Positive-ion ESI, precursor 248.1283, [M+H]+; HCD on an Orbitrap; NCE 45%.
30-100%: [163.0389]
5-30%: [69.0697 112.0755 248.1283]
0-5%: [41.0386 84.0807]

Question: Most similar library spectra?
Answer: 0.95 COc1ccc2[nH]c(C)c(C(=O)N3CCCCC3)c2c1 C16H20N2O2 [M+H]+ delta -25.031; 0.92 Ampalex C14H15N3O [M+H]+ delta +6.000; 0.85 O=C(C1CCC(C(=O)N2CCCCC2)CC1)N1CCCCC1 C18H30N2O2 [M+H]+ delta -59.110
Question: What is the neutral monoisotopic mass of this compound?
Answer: 247.1208
Question: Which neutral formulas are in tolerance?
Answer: C14H17NO3 (+0.7 ppm), C7H17N7OS (-2.0 ppm), C11H18FNO4 (-3.9 ppm), C9H18ClN5O (+4.2 ppm); 6 CHNOPSFCl formulas within 5 ppm
Question: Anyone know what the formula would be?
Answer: C14H17NO3
Question: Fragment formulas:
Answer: 163.0389 C9H7O3+; 112.0755 C6H10NO+; 69.0697 C5H9+
Question: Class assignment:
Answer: Organoheterocyclic compounds > Piperidines > N-acylpiperidines
Question: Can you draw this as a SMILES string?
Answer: O=C(c1ccc2c(c1)OCCO2)N1CCCCC1
